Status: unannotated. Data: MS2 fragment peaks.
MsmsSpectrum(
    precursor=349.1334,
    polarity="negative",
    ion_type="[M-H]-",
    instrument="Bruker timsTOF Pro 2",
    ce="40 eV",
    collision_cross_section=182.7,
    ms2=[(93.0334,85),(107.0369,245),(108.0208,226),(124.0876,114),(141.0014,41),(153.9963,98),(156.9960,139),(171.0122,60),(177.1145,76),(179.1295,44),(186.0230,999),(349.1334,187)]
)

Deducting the [M-H]- adduct from the precursor gives 349.1334 + 1.0073 = 350.1407 Da.
72 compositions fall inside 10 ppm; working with C16H22N4O3S (-1.7 ppm; RDBE 8).
Fragments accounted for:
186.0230 C7H8NO3S-, loss of C9H13N3
177.1145 C9H13N4-, loss of C7H8O3S
171.0122 C7H7O3S-, loss of C9H14N4
156.9960 C6H5O3S-, loss of C10H16N4
153.9963 C6H4NO2S-, loss of C10H17N3O
124.0876 C6H10N3-, loss of C10H11NO3S
93.0334 C6H5O-, loss of C10H16N4O2S
Likely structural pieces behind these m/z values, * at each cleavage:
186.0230 *NS(=O)(=O)c1ccccc1OC
177.1145 *NC1CCc2nnc(C(C)C)n2C1
171.0122 *S(=O)(=O)c1ccccc1OC
156.9960 *Oc1ccccc1S(*)(=O)=O
Compound: COc1ccccc1S(=O)(=O)NC1CCc2nnc(C(C)C)n2C1; Formula: C16H22N4O3S
